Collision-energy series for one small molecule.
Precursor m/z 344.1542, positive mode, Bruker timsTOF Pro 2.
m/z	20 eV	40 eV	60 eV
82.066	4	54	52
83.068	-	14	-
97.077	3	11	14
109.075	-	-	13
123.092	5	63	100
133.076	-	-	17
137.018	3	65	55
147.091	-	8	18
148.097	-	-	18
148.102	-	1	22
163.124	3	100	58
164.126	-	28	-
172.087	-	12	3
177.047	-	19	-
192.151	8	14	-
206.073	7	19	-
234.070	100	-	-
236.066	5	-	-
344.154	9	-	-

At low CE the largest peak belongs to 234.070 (C11H12N3OS+); by high CE, 123.092 (C7H11N2+) is largest.
Adduct	[M+H]+
Fragments	234.070 C11H12N3OS+, 206.073 C10H12N3S+, 192.151 C11H18N3+, 163.124 C10H15N2+, 148.097 C9H12N2+, 147.091 C9H11N2+, 137.018 C6H5N2S+, 133.076 C8H9N2+
Formula	C17H21N5OS
Smiles	C1(c2c(C)nn(C)c2C)CCCN1Cc1nc(-c2ccsc2)no1
